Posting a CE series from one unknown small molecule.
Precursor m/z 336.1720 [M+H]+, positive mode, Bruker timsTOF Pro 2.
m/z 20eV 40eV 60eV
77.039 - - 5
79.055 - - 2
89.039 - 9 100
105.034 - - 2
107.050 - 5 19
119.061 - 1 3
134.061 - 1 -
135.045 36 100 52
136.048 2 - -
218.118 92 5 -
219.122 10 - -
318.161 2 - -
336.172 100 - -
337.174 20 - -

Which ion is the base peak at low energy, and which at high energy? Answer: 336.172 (C20H22N3O2+) and 89.039 (C7H5+), respectively.
1. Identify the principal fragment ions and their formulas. 218.118 C13H16NO2+, 135.045 C8H7O2+, 107.050 C7H7O+, 89.039 C7H5+
2. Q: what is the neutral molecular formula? C20H21N3O2
3. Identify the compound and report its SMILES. O=C(c1cccc(CO)c1)N1CCCC(n2cnc3ccccc32)C1
4. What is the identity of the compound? {3-[3-(1H-1,3-benzodiazol-1-yl)piperidine-1-carbonyl]phenyl}methanol
